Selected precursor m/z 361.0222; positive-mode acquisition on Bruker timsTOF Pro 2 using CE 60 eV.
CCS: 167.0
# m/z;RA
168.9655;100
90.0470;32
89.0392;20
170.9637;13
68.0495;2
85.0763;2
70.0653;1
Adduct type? [M+H]+. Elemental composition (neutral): C13H17BrN2O3S. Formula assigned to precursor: C13H18BrN2O3S+. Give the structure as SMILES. NC1CCN(C(=O)CS(=O)(=O)Cc2cccc(Br)c2)C1.
